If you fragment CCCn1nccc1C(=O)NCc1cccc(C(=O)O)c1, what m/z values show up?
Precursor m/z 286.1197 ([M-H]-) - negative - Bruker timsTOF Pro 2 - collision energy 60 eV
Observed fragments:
65.0152 46 C3HN2-
67.0311 733 C3H3N2-
77.0400 82 C6H5-
82.0668 999
109.0790 57 C6H9N2-
110.0350 21 C4H4N3O-
130.0277 46
CCS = 177.4
